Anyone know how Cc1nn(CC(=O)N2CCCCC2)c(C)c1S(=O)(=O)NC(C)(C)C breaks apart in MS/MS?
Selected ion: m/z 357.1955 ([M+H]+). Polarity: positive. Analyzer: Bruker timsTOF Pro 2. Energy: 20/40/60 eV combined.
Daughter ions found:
high, > 30 % at m/z 112.0764; 284.1068; 301.1336; 357.1967.
mid, 5–30 % at m/z 69.0702; 84.0809; 98.0971; 109.0769; 126.0920; 127.0333; 188.0493; 238.1011; 303.1313.
